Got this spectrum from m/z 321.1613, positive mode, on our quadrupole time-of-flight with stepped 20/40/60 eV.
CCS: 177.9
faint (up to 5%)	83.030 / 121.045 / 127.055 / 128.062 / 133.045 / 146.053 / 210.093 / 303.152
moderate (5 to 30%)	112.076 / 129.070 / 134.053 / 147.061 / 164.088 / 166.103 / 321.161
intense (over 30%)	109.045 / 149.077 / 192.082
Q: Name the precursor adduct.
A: [M+H]+
Q: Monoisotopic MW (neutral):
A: 320.1536
Q: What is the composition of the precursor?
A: C17H22FN2O3+
Q: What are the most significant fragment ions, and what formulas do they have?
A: 192.082 C11H11FNO+, 166.103 C10H13FN+, 149.077 C10H10F+, 147.061 C10H8F+, 134.053 C9H7F+, 129.070 C10H9+, 112.076 C6H10NO+, 109.045 C7H6F+
Q: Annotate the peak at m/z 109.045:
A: C7H6F+
Q: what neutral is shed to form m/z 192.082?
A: C6H11NO2
Q: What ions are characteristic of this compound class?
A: 109.045 = fluorobenzyl
Q: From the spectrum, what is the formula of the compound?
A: C17H21FN2O3
Q: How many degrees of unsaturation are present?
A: 8
Q: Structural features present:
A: carboxylic acid, urea, benzene ring, pyrrolidine, aryl fluoride
Q: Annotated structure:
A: c1(F)ccccc1C1CCN(C(=O)NC2CCC(C(=O)O)C2)C1
